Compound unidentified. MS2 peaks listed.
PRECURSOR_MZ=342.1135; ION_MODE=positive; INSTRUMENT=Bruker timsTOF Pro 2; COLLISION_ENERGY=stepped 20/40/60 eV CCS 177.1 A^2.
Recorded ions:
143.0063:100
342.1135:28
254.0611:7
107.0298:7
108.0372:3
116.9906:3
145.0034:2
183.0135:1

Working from [M+H]+: M = 342.1135 - 1.0073 = 341.1062 Da.
Mass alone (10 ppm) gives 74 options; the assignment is C14H17ClFN5O2, error +2.2 ppm, RDBE 8.
Fragment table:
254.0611 C10H10ClFN5+, loss of C4H8O2
143.0063 C7H5ClF+, loss of C7H13N5O2
108.0372 C7H5F+, loss of C7H13ClN5O2
107.0298 C7H4F+, loss of C7H14ClN5O2
Substructures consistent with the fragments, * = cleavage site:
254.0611 *CN(C)c1nnnn1Cc1ccc(F)c(Cl)c1
143.0063 *Cc1ccc(F)c(Cl)c1
108.0372 *Cc1ccc(F)c(*)c1
107.0298 *Cc1ccc(F)c(*)c1
Our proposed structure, c1c(Cn2nnnc2N(C)CC2COCCO2)ccc(F)c1Cl, matches the formula C14H17ClFN5O2.
